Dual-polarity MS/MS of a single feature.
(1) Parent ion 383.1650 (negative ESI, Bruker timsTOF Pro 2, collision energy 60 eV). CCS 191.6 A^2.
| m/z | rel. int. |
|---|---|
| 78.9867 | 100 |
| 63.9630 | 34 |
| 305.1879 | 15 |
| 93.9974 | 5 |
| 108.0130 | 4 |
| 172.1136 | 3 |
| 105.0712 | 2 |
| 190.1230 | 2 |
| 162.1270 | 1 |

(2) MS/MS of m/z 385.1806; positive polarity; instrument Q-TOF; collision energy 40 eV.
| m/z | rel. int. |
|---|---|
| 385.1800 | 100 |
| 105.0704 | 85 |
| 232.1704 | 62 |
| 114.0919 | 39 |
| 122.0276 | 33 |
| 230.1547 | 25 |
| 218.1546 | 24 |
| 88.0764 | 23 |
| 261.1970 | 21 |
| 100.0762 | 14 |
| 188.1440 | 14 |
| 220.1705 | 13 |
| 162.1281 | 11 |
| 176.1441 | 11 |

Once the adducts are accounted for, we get 384.1723 from 383.1650 as [M-H]-; 384.1733 from 385.1806 as [M+H]+.
State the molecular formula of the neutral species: C18H28N2O5S
Can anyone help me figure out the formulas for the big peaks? from the [M+H]+ precursor, 232.1704 C15H22NO+, 230.1547 C15H20NO+, 122.0276 C3H8NO2S+, 114.0919 C6H12NO+, 105.0704 C8H9+
Structure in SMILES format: Cc1ccccc1CCCN1CCOC(CN(CC(=O)O)S(C)(=O)=O)C1
